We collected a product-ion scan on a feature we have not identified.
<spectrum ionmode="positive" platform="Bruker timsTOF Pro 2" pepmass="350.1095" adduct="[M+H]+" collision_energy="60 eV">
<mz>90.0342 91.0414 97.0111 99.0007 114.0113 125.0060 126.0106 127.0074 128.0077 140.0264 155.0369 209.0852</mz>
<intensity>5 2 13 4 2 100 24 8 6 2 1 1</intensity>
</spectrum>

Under [M+H]+, neutral M equals 350.1095 - 1.0073 = 349.1022 Da.
For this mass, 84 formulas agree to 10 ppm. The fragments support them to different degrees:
C17H20ClN3OS +1.9 ppm, 100%
C15H19N5OS2 -2.5 ppm, 100%
C17H14F3N3O2 -4.5 ppm, 100%
NOTE: C17H20ClN3OS and C15H19N5OS2 tie on coverage -> reporting C17H20ClN3OS (+1.9 ppm, RDBE 9)
With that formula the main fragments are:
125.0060 C6H5OS+, loss of C11H16ClN3
97.0111 C5H5S+, loss of C12H16ClN3O
90.0342 C6H4N+, loss of C11H17ClN2OS
Likely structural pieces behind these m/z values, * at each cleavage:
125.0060 *C(=O)c1ccc(C)s1
97.0111 *c1ccc(C)s1
90.0342 *Cc1ccncc1*
The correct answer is N-{1-[(3-chloropyridin-4-yl)methyl]piperidin-4-yl}-5-methylthiophene-2-carboxamide, C17H20ClN3OS, SMILES Cc1ccc(C(=O)NC2CCN(Cc3ccncc3Cl)CC2)s1.
